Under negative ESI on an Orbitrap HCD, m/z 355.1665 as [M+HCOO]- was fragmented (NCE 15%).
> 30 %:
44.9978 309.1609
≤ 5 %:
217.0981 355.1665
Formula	C19H22N2O2
Fragments	309.1609 C19H21N2O2-
Class	Benzenoids / Benzene and substituted derivatives
Smiles	C(C(=O)NCCCNC(=O)Cc1ccccc1)c1ccccc1
